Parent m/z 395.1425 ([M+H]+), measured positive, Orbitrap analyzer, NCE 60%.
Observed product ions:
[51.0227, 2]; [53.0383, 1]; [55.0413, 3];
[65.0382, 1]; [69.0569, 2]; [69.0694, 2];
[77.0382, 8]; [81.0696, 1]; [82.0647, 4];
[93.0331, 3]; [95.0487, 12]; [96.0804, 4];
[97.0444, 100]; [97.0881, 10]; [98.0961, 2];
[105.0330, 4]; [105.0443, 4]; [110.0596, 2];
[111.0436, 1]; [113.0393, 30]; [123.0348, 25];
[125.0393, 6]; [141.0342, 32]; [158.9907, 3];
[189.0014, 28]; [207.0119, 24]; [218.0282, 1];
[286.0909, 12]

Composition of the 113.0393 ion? C6H6FO+. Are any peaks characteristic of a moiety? 77.0382 = phenyl. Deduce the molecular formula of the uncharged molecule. C19H23FN2O4S. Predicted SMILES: N1(S(=O)(=O)c2cc(F)ccc2OC)CCC(COc2ncccc2C)CC1.
